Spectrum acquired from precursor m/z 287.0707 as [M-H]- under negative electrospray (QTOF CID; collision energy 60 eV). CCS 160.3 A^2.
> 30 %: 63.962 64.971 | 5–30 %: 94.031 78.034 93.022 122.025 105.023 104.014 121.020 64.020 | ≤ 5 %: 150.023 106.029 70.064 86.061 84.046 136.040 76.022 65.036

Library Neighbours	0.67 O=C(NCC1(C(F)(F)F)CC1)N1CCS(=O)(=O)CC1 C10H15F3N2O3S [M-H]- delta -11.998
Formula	C11H16N2O5S
Fragments	94.031 C5H4NO-; 93.022 C5H3NO-; 78.034 C5H4N-; 64.971 HO2S-; 63.962 O2S-
Smiles	COc1cccc(NS(=O)(=O)N2CCOCC2)c1O
Name	N-(2-hydroxy-3-methoxyphenyl)morpholine-4-sulfonamide
